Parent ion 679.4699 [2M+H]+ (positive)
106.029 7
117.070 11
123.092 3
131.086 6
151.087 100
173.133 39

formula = C21H29N3O
precursor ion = C42H59N6O2+
fragments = 173.133 C13H17+; 151.087 C8H11N2O+; 117.070 C9H9+
groups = amide, secondary amine, benzene ring
smiles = CN(C)C(=O)c1ccc(CNC2CC(C)(C)CCc3ccccc32)[nH]1
instrument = Bruker timsTOF Pro 2
collision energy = 60 eV
ccs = 254.8
